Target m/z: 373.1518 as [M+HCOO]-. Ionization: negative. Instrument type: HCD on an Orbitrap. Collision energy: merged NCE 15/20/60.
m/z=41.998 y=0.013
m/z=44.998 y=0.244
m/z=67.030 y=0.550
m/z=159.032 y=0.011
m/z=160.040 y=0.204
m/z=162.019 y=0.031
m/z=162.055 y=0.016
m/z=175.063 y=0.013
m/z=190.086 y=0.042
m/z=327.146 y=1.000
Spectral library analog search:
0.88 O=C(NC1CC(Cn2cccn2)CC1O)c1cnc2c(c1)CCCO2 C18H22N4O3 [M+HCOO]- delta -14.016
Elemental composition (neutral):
C17H20N4O3
Assign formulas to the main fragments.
327.146 C17H19N4O3-, 190.086 C11H12NO2-, 67.030 C3H3N2-
Can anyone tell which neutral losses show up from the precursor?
CH2O2 (formic acid from the adduct) to 327.146
Ring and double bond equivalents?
10
SMILES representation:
COc1ccc(OC)c2c1cc(C(=O)NCCn1ccnc1)n2C
